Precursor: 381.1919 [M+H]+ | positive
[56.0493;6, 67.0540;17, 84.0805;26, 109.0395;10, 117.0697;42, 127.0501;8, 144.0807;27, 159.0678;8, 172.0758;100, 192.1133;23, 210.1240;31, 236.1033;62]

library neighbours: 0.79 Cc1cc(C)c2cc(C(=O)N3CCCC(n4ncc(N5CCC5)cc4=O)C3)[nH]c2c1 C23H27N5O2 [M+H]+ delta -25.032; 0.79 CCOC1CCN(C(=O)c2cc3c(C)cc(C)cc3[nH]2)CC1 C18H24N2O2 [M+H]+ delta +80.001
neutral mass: 380.1848
formula: C21H24N4O3
precursor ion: C21H25N4O3+
fragments: 236.1033 C11H14N3O3+, 210.1240 C10H16N3O2+, 172.0758 C11H10NO+
smiles: Cc1cc(C)c2cc(C(=O)N3CCC(n4ncc(C(=O)O)c4C)CC3)[nH]c2c1
instrument: Orbitrap ID-X
collision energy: NCE 20/30/60 merged
